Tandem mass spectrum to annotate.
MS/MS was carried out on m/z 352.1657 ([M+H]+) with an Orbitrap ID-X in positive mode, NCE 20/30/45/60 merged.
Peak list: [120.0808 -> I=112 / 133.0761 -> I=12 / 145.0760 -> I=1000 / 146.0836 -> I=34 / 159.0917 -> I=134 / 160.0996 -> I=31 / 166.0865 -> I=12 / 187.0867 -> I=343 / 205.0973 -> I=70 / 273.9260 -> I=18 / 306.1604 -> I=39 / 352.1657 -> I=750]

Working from [M+H]+: M = 352.1657 - 1.0073 = 351.1584 Da.
Candidates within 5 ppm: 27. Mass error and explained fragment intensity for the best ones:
C20H21N3O3 +0.4 ppm, 99%
C15H22ClN7O +2.8 ppm, 97%
C17H22FN3O4 -2.9 ppm, 97%
Since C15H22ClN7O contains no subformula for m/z 306.1604, and C20H21N3O3 yields C19H20N3O+, the latter is preferred.
Fragment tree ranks C20H21N3O3 first (+0.4 ppm, RDBE 12).
Here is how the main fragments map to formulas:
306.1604 C19H20N3O+, loss of formic acid (or H2O + CO) (CH2O2)
187.0867 C11H11N2O+, loss of C9H11NO2
159.0917 C10H11N2+, loss of C10H11NO3
145.0760 C9H9N2+, loss of C11H13NO3
120.0808 C8H10N+, loss of C12H12N2O3; phenylalanine immonium
Product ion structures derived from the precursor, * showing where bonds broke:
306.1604 *C(Cc1ccccc1)NC(=O)CCc1ccc2c(c1)ncn2C
187.0867 *C(=O)CCc1ccc2c(c1)ncn2C
159.0917 *CCc1ccc2c(c1)ncn2C
145.0760 *Cc1ccc2c(c1)ncn2C
Spectrum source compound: Cn1cnc2cc(CCC(=O)NC(Cc3ccccc3)C(=O)O)ccc21, C20H21N3O3.
